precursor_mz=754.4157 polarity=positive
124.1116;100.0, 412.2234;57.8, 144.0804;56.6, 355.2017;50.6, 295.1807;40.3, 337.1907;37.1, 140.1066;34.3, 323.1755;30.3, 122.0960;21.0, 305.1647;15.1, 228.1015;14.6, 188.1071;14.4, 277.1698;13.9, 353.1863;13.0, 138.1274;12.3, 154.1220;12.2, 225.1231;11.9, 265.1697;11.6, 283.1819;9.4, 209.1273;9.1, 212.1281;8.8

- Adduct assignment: [M+H]+
- Composition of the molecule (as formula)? C43H55N5O7
- What's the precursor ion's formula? C43H56N5O7+
- Write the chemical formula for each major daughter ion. 355.2017 C21H27N2O3+; 295.1807 C19H23N2O+; 124.1116 C8H14N+
- Where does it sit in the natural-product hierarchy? Alkaloids / Tryptophan alkaloids / Aspidosperma-Iboga hybrid type (Vinca alkaloids)
- Proposed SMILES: CCC1(O)CC2CN(CCc3c([nH]c4ccccc34)C(C(=O)OC)(c3cc4c(cc3OC)N(C)C3C(O)(C(N)=O)C(O)C5(CC)C=CCN6CCC43C65)C2)C1
- Title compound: Desacetylvinblastine amide
- Which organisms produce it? Catharanthus roseus
- Instrument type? Orbitrap ID-X
- Energy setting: 45% (normalized)
